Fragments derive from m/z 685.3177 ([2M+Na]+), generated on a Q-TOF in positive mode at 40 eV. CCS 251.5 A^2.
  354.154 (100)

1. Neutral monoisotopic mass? 331.1644
2. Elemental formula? C16H21N5O3
